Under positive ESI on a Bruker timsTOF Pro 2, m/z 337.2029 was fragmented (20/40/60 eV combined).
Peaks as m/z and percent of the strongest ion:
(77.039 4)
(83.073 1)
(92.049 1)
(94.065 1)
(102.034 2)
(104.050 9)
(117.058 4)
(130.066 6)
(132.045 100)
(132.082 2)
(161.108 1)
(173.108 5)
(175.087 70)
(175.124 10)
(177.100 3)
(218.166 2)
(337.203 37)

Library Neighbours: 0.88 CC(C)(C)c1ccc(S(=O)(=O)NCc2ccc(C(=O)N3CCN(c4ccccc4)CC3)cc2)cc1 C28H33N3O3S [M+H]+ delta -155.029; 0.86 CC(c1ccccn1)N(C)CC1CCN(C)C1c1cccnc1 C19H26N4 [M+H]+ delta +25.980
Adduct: [M+H]+
Formula: C20H24N4O
Fragments: 175.124 C11H15N2+; 175.087 C10H11N2O+; 173.108 C11H13N2+; 132.045 C8H6NO+; 130.066 C9H8N+; 117.058 C8H7N+; 104.050 C7H6N+; 77.039 C6H5+
Diagnostic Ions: 77.039 = phenyl
Rdbe: 11
Smiles: o1c(CN(C)CC2CCN(C)C2c2cccnc2)nc2ccccc12
